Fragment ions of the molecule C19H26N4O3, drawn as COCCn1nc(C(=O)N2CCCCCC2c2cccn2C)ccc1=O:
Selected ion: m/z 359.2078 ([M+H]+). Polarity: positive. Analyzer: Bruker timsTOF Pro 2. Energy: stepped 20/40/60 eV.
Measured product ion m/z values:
mid [5-30%]	94.0657 / 108.0814 / 151.0509 / 181.0616 / 246.1245 / 359.2084
high [above 30% of base peak]	162.1286 / 278.1508
CCS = 180.5
